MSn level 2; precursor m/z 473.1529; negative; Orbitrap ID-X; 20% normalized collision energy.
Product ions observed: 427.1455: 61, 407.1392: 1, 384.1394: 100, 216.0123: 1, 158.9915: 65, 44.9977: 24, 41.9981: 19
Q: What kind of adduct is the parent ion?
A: [M+HCOO]-
Q: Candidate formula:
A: C18H25FN4O5S
Q: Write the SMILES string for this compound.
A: NC(=O)N1CCCC(CNC(=O)C2CC(O)CN2S(=O)(=O)c2ccc(F)cc2)C1
